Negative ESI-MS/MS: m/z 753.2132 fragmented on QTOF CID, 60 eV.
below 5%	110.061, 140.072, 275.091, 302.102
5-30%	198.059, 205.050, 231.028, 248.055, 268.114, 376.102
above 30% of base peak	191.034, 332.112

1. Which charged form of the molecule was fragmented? [2M-H]-
2. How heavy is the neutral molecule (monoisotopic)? 377.1097
3. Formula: C19H20FNO4S
4. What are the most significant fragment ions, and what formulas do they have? 332.112 C18H19FNO2S-; 248.055 C13H11FNOS-; 231.028 C13H8FOS-; 198.059 C9H12NO2S-; 191.034 C11H8FS-
5. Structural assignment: Cc1sc(C(=O)N(CC(=O)O)C2CCOCC2)cc1-c1ccc(F)cc1
